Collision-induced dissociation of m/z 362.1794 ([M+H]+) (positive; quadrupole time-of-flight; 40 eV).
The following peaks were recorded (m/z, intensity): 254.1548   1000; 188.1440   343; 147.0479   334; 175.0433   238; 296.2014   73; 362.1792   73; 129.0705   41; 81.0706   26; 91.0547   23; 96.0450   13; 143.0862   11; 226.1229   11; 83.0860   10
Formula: C20H27NO3S
Smiles: O=C(CC1CCCS(=O)(=O)C1)N1CC(c2ccccc2)C2(CCC2)C1
